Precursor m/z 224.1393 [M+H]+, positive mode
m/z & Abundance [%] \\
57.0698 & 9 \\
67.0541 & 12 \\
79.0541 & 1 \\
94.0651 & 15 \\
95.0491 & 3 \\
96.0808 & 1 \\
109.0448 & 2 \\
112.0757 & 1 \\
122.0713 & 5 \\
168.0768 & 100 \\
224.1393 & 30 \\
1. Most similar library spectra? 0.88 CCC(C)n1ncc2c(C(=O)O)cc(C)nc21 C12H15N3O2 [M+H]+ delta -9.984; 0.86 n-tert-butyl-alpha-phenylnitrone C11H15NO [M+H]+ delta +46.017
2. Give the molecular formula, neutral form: C11H17N3O2
3. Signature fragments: 57.0698 = butyl cation
4. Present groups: carboxylic acid
5. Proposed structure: CC(C)Cn1nnc2c1CC(C(=O)O)CC2
6. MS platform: Orbitrap ID-X
7. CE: 30% (normalized)
